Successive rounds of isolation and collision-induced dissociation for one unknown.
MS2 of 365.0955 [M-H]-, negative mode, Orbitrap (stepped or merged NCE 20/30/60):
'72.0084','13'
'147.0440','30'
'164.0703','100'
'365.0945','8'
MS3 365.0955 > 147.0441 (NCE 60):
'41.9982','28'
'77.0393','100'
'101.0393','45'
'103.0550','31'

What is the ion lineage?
C20H17N2O3S- -(C11H10N2OS)-> C9H7O2-
{"formula": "C20H18N2O3S", "smiles": "O=C(Cc1csc(-c2ccccc2)n1)NC(Cc1ccccc1)C(=O)O"}
